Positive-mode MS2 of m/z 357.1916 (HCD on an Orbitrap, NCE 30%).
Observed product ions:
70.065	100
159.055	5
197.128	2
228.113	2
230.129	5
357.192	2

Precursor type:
[M+H]+
Neutral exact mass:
356.1848
Which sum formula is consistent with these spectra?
C19H24N4O3
Peak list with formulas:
230.129 C13H16N3O+; 159.055 C9H7N2O+; 70.065 C4H8N+
Unsaturation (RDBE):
10
Which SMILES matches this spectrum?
N(CC1CCCO1)C(=O)N1CCCC1c1nc(-c2cccc(C)c2)no1
Which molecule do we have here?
2-[3-(3-METHYLPHENYL)-1,2,4-OXADIAZOL-5-YL]-N-[(OXOLAN-2-YL)METHYL]PYRROLIDINE-1-CARBOXAMIDE
